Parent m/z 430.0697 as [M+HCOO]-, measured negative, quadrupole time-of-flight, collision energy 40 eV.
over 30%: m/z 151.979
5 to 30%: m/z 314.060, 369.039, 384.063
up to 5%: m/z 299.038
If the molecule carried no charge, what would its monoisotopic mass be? 385.0708. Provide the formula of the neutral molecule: C16H14F3N3O3S. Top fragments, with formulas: 384.063 C16H13F3N3O3S-; 314.060 C15H12N3O3S-; 151.979 C4HF3NS-. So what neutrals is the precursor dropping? CH2O2 (formic acid from the adduct) to 384.063. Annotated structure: CC(NC(=O)c1csc(C(F)(F)F)n1)c1cccc(N2CCOC2=O)c1. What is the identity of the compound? N-{1-[3-(2-oxo-1,3-oxazolidin-3-yl)phenyl]ethyl}-2-(trifluoromethyl)-1,3-thiazole-4-carboxamide.
